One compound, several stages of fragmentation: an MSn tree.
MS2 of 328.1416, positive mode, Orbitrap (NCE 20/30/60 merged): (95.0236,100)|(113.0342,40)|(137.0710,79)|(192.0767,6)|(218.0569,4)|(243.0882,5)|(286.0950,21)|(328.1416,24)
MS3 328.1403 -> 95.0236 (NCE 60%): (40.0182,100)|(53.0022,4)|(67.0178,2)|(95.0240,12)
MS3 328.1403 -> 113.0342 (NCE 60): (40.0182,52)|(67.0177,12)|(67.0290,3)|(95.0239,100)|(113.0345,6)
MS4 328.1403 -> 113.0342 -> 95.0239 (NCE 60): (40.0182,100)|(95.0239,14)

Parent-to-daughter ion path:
C16H18N5O3+ -(C12H15N3O2)-> C4H3N2O+
What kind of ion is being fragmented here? [M+H]+
Chemical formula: C16H17N5O3
Tentative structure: COc1cccc(-c2nnc(NC(=O)c3ccnn3C(C)C)o2)c1
